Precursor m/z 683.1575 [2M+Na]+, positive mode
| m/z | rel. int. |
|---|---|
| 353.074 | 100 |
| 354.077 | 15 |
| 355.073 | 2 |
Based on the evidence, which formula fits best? C17H15FN2O2S. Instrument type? Bruker timsTOF Pro 2. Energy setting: 20 eV. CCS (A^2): 245.5.
